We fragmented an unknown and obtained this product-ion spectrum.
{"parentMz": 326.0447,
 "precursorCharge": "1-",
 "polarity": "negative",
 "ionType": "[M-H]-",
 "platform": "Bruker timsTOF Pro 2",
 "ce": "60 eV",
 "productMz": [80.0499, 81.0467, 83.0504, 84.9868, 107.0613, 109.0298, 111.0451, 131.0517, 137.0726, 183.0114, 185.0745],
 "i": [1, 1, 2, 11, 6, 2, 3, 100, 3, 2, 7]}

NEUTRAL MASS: 327.0511
PRECURSOR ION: C13H13FN3O2S2-
FORMULA: C13H14FN3O2S2
GROUPS: amide; thiophene
SMILES: O=C(Nc1nc(-c2cccs2)ns1)C1(CF)CCOCC1
